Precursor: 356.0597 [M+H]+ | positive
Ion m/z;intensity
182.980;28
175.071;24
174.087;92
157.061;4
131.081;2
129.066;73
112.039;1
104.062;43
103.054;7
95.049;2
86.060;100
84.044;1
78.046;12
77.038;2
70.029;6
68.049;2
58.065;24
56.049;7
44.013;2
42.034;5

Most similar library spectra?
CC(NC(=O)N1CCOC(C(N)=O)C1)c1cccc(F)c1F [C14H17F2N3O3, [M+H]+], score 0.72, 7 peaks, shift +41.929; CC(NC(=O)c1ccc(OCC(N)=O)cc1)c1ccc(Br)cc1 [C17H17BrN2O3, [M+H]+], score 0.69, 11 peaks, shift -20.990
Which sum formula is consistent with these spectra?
C14H18BrN3O3
Formula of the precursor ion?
C14H19BrN3O3+
Deduced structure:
CC(NC(=O)N1CCOC(C(N)=O)C1)c1ccc(Br)cc1
Which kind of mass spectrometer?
Orbitrap ID-X, MSn scans merged into one pseudo-MS2
Collision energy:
NCE 15/20/40/60 merged
